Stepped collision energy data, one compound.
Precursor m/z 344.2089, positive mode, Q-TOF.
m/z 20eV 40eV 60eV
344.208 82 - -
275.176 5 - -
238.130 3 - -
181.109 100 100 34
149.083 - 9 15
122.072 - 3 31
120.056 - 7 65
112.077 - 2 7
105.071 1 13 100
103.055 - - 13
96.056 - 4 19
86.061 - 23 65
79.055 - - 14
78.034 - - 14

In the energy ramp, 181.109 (C8H13N4O+) starts as the base peak and 105.071 (C8H9+) ends as it.
Adduct	[M+H]+
Formula	C18H25N5O2
Smiles	N1(CC(=O)N(C)Cc2ccccc2C)CC(OC)CC1c1ncn[nH]1
